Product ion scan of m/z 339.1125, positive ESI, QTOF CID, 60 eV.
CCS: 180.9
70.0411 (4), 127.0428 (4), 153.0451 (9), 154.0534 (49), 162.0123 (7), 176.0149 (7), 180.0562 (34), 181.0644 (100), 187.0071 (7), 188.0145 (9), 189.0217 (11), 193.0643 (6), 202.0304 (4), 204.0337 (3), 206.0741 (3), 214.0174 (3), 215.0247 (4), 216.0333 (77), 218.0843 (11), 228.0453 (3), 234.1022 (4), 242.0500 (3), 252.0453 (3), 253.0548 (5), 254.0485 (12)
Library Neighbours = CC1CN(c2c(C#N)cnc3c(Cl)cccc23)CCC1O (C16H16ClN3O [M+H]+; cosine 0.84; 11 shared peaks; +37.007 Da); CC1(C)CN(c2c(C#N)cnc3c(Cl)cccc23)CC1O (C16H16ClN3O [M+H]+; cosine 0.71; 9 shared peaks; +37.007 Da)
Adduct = [M+H]+
Candidate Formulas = C19H18ClF3 (+0.9 ppm), C17H15ClN6 (+1.6 ppm), C17H14F4N2O (+3.0 ppm), C21H19ClO2 (-6.3 ppm), C18H20ClFO3 (-9.7 ppm); 81 CHNOPSFCl formulas within 10 ppm
Formula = C17H15ClN6
Fragments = 216.0333 C11H7ClN3+, 180.0562 C11H6N3+, 154.0534 C10H6N2+
Smiles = N#Cc1cnc2ccc(Cl)cc2c1N1CCC(n2cncn2)CC1
